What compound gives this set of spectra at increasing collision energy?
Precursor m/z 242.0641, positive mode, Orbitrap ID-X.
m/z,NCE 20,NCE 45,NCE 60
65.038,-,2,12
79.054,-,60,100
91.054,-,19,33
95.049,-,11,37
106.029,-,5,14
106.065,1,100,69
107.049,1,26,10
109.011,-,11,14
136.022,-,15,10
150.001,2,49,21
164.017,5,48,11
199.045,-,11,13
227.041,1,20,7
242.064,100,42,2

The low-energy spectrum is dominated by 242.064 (C14H12NOS+), the high-energy spectrum by 79.054 (C6H7+).
Q: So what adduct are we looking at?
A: [M+H]+
Q: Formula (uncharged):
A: C14H11NOS
Q: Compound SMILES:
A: Cc1ccc(-n2sc3ccccc3c2=O)cc1
Q: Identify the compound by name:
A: PBIT
